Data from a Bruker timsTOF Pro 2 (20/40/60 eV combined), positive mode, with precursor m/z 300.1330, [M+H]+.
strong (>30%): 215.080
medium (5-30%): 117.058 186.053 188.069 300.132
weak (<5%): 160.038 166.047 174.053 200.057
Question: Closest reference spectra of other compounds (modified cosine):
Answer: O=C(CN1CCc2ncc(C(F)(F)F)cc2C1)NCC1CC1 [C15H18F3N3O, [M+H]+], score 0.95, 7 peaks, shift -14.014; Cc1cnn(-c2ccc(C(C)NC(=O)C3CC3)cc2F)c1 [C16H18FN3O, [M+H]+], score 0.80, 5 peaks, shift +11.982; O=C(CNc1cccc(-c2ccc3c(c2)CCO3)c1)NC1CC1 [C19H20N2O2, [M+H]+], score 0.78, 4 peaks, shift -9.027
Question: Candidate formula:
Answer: C14H16F3N3O
Question: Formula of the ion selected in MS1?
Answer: C14H17F3N3O+
Question: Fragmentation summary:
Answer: 215.080 C10H10F3N2+, 188.069 C9H9F3N+, 186.053 C9H7F3N+
Question: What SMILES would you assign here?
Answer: C=CCNC(=O)CN1CCc2ncc(C(F)(F)F)cc2C1
